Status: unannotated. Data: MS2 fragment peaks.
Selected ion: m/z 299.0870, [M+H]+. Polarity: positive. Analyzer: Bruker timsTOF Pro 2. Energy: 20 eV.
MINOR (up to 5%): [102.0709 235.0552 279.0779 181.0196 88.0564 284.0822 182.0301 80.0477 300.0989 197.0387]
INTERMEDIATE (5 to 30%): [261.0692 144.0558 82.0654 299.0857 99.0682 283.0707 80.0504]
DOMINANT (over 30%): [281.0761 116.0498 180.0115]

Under [M+H]+, neutral M equals 299.0870 - 1.0073 = 298.0797 Da.
With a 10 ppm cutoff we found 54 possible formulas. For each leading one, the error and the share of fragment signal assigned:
C11H9F3N6O +2.4 ppm, 86%
C13H15FN2O3S +3.3 ppm, 96%
C16H14N2O2S +7.1 ppm, 92%
Since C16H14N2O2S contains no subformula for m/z 102.0709, and C13H15FN2O3S yields C5H9FN+, the latter is preferred.
Selected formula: C13H15FN2O3S (error +3.3 ppm, RDBE 7).
Product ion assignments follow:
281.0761 C13H14FN2O2S+, loss of water (H2O)
261.0692 C13H13N2O2S+, loss of FH3O
180.0115 C8H6NO2S+, loss of C5H10FNO
116.0498 C8H6N+, loss of C5H10FNO3S
102.0709 C5H9FN+, loss of C8H7NO3S
99.0682 C5H9NO+, loss of C8H7FNO2S
82.0654 C5H8N+, loss of C8H8FNO3S
What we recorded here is 3-{[(2S,4S)-4-fluoro-2-(hydroxymethyl)pyrrolidin-1-yl]sulfonyl}-4-methylbenzonitrile, with formula C13H15FN2O3S and SMILES Cc1ccc(C#N)cc1S(=O)(=O)N1CC(F)CC1CO.
